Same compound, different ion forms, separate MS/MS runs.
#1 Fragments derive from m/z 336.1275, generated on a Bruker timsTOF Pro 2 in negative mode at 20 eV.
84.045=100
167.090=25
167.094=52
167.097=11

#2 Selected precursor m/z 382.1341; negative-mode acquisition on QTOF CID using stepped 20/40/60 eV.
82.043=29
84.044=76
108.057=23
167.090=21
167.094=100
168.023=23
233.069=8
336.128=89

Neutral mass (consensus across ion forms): 337.1348 from 336.1275 as [M-H]-, 337.1359 from 382.1341 as [M+HCOO]-
{"formula": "C15H17F2N5O2", "fragments": "from the [M+HCOO]- precursor, 336.128 C15H16F2N5O2-, 167.094 C7H11N4O-, 108.057 C5H6N3-, 84.044 C4H6NO-", "smiles": "Cn1cnnc1C1CN(C(=O)NCc2cc(F)ccc2F)CCO1"}
